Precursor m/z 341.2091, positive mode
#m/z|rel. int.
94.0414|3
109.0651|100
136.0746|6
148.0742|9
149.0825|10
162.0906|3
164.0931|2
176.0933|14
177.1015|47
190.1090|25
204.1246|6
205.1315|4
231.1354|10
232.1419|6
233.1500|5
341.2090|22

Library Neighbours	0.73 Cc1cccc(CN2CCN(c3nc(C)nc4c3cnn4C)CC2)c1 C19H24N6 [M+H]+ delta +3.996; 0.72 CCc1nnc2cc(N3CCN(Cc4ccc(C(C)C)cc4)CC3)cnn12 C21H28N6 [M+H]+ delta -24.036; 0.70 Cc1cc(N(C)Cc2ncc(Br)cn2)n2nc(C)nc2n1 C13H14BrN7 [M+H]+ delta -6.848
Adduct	[M+H]+
Candidate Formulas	C18H24N6O (+2.0 ppm), C14H29FN2O6 (+2.5 ppm), C20H30F2S (-5.3 ppm), C22H28O3 (-5.9 ppm); 34 CHNOPSFCl formulas within 10 ppm
Formula	C18H24N6O
Precursor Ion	C18H25N6O+
Smiles	CCc1ccc(CN2CCN(c3nc(C)nc4c3cnn4C)CC2)o1
Instrument	Bruker timsTOF Pro 2
Collision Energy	40 eV
Ccs	189.6
